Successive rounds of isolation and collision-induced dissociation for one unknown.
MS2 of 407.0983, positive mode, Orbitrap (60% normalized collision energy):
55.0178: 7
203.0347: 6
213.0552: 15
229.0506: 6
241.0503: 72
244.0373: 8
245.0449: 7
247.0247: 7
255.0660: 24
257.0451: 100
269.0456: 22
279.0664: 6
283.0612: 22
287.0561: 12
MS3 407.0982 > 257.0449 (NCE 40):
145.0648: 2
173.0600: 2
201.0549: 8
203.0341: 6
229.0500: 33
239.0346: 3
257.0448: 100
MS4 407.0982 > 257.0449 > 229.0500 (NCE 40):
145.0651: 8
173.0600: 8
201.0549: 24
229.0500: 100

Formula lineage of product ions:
C19H19O10+ -(C5H10O5)-> C14H9O5+ -(CO)-> C13H9O4+
Question: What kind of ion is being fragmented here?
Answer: [M+H]+
Question: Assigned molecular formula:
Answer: C19H18O10
Question: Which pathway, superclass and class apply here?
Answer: Shikimates and Phenylpropanoids; Xanthones; Plant xanthones
Question: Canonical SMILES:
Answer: O=c1c2cc(O)ccc2oc2c(C3OC(CO)C(O)C(O)C3O)c(O)cc(O)c12
Question: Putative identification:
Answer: Lancerin
Question: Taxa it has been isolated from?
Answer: Polygala tenuifolia, Polygala caudata, Tripterospermum lanceolatum, Polygala sibirica
